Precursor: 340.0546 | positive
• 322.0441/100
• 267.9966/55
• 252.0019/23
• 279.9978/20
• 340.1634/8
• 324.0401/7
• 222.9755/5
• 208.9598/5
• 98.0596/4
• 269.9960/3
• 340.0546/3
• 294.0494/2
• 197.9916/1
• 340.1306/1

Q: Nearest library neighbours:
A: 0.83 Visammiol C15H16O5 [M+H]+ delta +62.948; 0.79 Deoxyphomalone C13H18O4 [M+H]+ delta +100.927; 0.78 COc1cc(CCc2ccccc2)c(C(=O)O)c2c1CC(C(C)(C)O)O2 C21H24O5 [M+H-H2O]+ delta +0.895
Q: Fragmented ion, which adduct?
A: [M+H]+
Q: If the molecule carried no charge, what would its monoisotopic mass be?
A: 339.0470
Q: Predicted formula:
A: C15H18BrNO3
Q: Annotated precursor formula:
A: C15H19BrNO3+
Q: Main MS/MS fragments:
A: 322.0441 C15H17BrNO2+, 279.9978 C12H11BrNO2+, 267.9966 C11H11BrNO2+, 252.0019 C11H11BrNO+, 222.9755 C10H8BrO+, 208.9598 C9H6BrO+, 98.0596 C5H8NO+
Q: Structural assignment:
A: CCC(O)CN1C(=O)CC(C)(c2ccc(Br)cc2)C1=O
Q: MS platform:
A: Bruker timsTOF Pro 2
Q: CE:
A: 20 eV
Q: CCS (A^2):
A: 171.2
